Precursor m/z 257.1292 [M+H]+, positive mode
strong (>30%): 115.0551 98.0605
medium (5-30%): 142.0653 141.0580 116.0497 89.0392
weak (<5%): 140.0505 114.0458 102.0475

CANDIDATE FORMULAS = C15H16N2O2 (+2.9 ppm), C14H21ClO2 (-4.2 ppm), C10H17ClN6 (+6.3 ppm), C11H22ClFO3 (-8.7 ppm), C8H13FN8O (+8.9 ppm); 18 CHNOPSFCl formulas within 10 ppm
FORMULA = C15H16N2O2
FRAGMENTS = 142.0653 C10H8N+; 141.0580 C10H7N+; 140.0505 C10H6N+; 116.0497 C8H6N+; 98.0605 C5H8NO+
SMILES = Cc1ccc2cccc(OC(=O)N3CCCC3)c2n1
INSTRUMENT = Bruker timsTOF Pro 2
COLLISION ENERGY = 60 eV
CCS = 155.9
